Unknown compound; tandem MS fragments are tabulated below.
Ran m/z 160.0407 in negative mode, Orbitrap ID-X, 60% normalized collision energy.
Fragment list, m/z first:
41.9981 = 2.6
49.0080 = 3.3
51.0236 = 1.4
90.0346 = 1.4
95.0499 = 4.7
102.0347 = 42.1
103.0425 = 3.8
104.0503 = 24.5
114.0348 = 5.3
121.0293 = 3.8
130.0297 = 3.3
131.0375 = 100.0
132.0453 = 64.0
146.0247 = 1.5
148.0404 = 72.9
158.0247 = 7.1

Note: [M-H]- assumed; M = 160.0407 + 1.0073 = 161.0480 Da.
Lone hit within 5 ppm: C9H7NO2; error +1.9 ppm; RDBE 7.
Subformula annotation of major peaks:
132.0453 C8H6NO-, loss of carbon monoxide (CO)
131.0375 C8H5NO-, loss of CHO
130.0297 C8H4NO-, loss of formaldehyde (CH2O)
114.0348 C8H4N-, loss of CH2O2
104.0503 C7H6N-, loss of C2O2
103.0425 C7H5N-, loss of C2HO2
102.0347 C7H4N-, loss of C2H2O2
Substructures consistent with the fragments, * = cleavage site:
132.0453 *c1c[nH]c2cccc(O)c12
131.0375 *c1c[nH]c2cccc(O)c12
130.0297 *c1c[nH]c2cccc(O)c12
114.0348 *c1cccc2[nH]cc(*)c12
What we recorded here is 4-hydroxy-1H-indole-3-carbaldehyde, with formula C9H7NO2 and SMILES O=Cc1c[nH]c2cccc(O)c12.
